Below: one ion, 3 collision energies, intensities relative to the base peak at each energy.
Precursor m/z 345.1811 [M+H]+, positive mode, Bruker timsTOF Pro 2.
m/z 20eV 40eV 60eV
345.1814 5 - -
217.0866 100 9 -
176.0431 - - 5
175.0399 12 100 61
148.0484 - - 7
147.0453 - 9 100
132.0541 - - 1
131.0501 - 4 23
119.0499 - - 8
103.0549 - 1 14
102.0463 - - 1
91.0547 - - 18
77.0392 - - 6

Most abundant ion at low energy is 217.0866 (C13H13O3+); at high energy it is 147.0453 (C9H7O2+).
1. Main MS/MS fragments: 217.0866 C13H13O3+; 175.0399 C10H7O3+; 147.0453 C9H7O2+; 131.0501 C9H7O+; 103.0549 C8H7+; 91.0547 C7H7+
2. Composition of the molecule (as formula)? C19H24N2O4
3. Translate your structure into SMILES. CCCOc1ccc2c(c1)OCC(C(=O)N1CCCC(C(N)=O)C1)=C2
